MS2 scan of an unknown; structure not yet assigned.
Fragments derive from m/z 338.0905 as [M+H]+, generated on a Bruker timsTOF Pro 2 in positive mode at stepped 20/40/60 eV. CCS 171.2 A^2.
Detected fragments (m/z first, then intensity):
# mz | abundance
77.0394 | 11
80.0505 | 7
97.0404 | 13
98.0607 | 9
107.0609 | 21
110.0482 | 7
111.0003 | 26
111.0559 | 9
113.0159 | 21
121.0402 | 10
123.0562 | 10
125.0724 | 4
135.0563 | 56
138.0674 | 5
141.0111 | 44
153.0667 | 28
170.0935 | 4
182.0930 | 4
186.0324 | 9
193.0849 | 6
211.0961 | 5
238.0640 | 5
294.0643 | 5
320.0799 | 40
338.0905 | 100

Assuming [M+H]+, subtracting the adduct gives 338.0905 - 1.0073 = 337.0832 Da for the neutral.
Mass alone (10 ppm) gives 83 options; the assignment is C15H16ClN3O4, error +0.9 ppm, RDBE 9.
Interpreting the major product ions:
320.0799 C15H15ClN3O3+, loss of water (H2O)
153.0667 C7H9N2O2+, loss of C8H8ClNO2
141.0111 C7H6ClO+, loss of C8H11N3O3
113.0159 C6H6Cl+, loss of C9H11N3O4
111.0003 C6H4Cl+, loss of C9H13N3O4
Verdict: O=C(COc1ccccc1Cl)NC1COCC1Oc1cn[nH]c1 (formula C15H16ClN3O4).
